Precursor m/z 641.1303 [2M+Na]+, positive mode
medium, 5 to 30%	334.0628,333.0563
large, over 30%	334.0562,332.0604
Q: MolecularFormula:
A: C14H16ClN3OS
Q: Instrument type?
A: Bruker timsTOF Pro 2
Q: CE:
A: 20 eV
Q: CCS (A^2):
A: 235.1
